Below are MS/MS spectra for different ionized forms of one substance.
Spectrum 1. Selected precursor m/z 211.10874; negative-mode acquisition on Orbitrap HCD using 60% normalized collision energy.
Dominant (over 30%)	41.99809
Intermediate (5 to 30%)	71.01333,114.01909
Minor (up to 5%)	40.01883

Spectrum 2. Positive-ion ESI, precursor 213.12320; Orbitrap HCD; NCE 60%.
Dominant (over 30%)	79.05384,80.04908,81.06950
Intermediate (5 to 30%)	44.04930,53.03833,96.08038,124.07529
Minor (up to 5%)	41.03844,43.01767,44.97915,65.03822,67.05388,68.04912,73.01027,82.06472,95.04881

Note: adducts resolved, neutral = 212.1160 from 211.10874 as [M-H]-, 212.1159 from 213.12320 as [M+H]+.
{"formula": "C10H16N2O3", "fragments": "from the [M-H]- precursor, 114.01909 C4H4NO3-; 71.01333 C3H3O2-; 41.99809 CNO-; 40.01883 C2H2N-", "smiles": "CC(NC(=O)N1CC2CCC1C2)C(=O)O"}
